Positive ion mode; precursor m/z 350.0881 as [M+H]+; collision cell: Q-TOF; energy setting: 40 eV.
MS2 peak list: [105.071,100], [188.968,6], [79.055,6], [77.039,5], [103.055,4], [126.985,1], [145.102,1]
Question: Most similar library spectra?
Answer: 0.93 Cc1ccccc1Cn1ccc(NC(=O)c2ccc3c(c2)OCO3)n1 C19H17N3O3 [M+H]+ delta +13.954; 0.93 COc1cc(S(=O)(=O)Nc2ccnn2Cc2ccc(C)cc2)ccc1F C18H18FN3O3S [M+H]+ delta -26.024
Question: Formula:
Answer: C17H19NO3S2
Question: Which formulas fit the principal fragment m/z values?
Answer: 188.968 C6H5O3S2+; 105.071 C8H9+; 79.055 C6H7+
Question: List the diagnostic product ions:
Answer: 77.039 = phenyl
Question: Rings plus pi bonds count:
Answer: 9
Question: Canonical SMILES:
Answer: c1(CN(C(=O)c2sccc2S(C)(=O)=O)C2CC2)cccc(C)c1
